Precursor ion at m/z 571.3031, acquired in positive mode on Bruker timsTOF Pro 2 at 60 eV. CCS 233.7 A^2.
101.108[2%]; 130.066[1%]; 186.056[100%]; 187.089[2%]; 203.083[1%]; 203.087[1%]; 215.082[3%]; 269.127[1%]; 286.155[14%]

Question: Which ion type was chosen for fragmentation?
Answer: [2M+H]+
Question: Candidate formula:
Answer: C16H19N3O2
Question: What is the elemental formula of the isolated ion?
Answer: C32H39N6O4+
Question: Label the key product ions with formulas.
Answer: 286.155 C16H20N3O2+; 186.056 C11H8NO2+
Question: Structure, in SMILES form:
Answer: Cc1c(C(=O)N2CCC(N)CC2)c(O)nc2ccccc12
